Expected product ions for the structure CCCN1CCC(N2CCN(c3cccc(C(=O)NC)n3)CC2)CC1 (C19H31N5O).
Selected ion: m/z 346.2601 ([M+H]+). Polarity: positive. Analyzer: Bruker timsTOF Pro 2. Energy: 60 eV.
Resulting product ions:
s (30-100%) | 126.1282 [C8H16N+]	84.0814 [C5H10N+]
m (5-30%) | 124.1126 [C8H14N+]	98.0969 [C6H12N+]	72.0815 [C4H10N+]
w (0-5%) | 204.1134 [C11H14N3O+]	178.0981 [C9H12N3O+]	111.1043 [C7H13N+]	96.0814 [C6H10N+]	82.0652 [C5H8N+]	70.0659 [C4H8N+]	69.0705 [C5H9+]
CCS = 178.7
